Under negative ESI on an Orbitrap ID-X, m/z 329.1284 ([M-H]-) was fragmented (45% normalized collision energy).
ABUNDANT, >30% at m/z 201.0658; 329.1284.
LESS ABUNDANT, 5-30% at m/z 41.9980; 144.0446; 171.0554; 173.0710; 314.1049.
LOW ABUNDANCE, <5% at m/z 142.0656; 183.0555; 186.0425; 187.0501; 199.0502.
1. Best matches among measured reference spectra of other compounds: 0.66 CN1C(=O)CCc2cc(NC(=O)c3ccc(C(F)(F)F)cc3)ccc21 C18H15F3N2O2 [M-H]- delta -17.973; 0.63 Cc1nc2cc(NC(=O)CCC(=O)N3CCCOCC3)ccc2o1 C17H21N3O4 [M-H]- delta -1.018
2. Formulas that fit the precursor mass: C14H15FN8O (+1.2 ppm), C10H20F2N4O6 (+1.8 ppm), C21H18N2O2 (-3.5 ppm), C12H20FN6O2P (-3.8 ppm); 29 CHNOPSFCl formulas within 5 ppm
3. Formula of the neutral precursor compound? C21H18N2O2
4. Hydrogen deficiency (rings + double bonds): 14
5. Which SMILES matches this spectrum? CN1C(=O)CCc2cc(NC(=O)c3cccc4ccccc34)ccc21
